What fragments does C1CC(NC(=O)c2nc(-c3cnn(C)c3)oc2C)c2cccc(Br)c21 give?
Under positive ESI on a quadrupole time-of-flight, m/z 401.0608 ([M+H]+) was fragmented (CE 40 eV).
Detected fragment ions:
89.0387 751
113.0262 45
115.0556 281
116.0594 395
116.0628 871
120.0557 999
190.0629 871
198.9286 50
312.0223 63
Ion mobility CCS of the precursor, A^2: 264.6
